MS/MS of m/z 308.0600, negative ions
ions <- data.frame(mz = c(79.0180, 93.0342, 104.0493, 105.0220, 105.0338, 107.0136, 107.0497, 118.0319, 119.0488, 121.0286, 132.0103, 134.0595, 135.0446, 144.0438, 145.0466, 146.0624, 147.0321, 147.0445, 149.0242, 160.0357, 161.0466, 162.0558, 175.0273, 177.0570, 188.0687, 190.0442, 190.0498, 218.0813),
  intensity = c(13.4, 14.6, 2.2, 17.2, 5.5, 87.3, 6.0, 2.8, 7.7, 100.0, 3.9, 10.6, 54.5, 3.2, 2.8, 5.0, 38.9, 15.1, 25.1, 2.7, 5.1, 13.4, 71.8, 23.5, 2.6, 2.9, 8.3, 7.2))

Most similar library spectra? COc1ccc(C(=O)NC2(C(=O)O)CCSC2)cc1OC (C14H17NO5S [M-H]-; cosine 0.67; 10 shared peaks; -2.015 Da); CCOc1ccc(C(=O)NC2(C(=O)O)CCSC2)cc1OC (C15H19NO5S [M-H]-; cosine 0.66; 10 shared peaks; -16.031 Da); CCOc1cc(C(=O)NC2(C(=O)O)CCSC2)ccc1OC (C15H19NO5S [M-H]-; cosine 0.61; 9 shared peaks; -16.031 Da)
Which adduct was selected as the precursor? [M-H]-
Formula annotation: C14H15NO5S
Compound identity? 3-(2,3-dihydro-1,4-benzodioxine-6-amido)thiolane-3-carboxylic acid
Structure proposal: O=C(NC1(C(=O)O)CCSC1)c1ccc2c(c1)OCCO2
Instrument: Bruker timsTOF Pro 2
Energy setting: 60 eV
CCS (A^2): 176.9
